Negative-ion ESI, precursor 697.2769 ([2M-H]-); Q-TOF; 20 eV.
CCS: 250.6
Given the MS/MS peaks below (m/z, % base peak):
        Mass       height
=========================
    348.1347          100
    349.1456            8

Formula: C20H19N3O3
Rdbe: 13
